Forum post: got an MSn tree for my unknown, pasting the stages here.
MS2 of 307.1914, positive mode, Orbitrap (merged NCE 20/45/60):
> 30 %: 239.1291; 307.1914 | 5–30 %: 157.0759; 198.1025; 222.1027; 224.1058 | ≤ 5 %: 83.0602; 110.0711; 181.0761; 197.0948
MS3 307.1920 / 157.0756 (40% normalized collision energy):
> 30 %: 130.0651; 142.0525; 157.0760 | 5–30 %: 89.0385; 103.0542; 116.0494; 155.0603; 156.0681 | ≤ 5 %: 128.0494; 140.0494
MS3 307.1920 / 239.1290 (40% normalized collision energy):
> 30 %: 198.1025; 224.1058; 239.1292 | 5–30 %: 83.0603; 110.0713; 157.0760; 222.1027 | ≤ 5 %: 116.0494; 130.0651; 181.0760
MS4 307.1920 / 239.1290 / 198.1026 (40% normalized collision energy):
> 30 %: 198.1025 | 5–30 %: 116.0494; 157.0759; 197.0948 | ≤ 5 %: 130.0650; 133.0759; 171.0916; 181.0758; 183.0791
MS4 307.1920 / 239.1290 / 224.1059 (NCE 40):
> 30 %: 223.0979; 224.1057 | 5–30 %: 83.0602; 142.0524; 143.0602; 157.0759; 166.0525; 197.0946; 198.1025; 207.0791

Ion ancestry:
C19H23N4+, minus C5H8 gives C14H15N4+, minus C2H3N gives C12H12N3+
C19H23N4+, minus C5H8 gives C14H15N4+, minus CH3 gives C13H12N4+
adduct: [M+H]+
formula: C19H22N4
smiles: Cc1cc(NC2CCCC2)n2nc(C)c(-c3ccccc3)c2n1
